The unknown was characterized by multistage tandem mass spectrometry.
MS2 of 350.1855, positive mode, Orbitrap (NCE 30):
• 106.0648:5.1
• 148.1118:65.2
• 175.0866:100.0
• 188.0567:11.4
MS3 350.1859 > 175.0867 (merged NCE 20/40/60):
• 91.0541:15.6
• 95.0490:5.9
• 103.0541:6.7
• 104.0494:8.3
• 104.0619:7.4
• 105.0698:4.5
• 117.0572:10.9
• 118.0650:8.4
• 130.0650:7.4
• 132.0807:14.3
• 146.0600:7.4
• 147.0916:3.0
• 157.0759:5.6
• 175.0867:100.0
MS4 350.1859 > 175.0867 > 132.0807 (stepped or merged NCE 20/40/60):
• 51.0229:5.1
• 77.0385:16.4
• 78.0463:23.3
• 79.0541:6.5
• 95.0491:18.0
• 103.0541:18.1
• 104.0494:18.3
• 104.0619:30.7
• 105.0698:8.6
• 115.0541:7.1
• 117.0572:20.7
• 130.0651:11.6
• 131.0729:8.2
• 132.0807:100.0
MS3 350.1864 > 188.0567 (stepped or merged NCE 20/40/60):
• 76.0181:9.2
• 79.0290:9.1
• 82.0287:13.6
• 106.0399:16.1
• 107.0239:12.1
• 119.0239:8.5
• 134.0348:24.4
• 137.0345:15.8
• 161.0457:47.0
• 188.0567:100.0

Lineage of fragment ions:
C21H24N3O2+ -(C11H13NO)-> C10H11N2O+ -(CHNO)-> C9H10N+
C21H24N3O2+ -(C11H16N)-> C10H8N2O2+
- Which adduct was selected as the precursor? [M+H]+
- Elemental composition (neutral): C21H23N3O2
- Any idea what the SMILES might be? CC1CCc2ccccc2N1C(=O)CNc1ccc2c(c1)C(=O)NCC2
- Name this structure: 7-{[2-(2-methyl-1,2,3,4-tetrahydroquinolin-1-yl)-2-oxoethyl]amino}-1,2,3,4-tetrahydroisoquinolin-1-one
